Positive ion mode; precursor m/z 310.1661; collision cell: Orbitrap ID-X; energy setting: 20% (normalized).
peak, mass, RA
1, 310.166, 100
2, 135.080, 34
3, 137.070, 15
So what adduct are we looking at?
[M+H]+
Formula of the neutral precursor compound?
C17H19N5O
Which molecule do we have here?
N-[2-(2-methoxyphenyl)ethyl]-6-(4-methyl-1H-pyrazol-1-yl)pyrimidin-4-amine
Structure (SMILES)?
c1(OC)ccccc1CCNc1cc(-n2cc(C)cn2)ncn1
